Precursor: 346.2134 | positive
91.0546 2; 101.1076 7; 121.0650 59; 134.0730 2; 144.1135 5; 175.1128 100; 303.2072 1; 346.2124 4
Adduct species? [M+H]+
If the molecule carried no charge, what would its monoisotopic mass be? 345.2052
What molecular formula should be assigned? C19H27N3O3
Formula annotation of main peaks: 175.1128 C12H15O+, 121.0650 C8H9O+, 101.1076 C5H13N2+
Candidate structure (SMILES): C1CN(C(=O)C2(c3ccc(OC)cc3)CCCC2)CCCN1C(N)=O
MS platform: Bruker timsTOF Pro 2
Energy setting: 20/40/60 eV combined
Collision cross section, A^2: 176.6
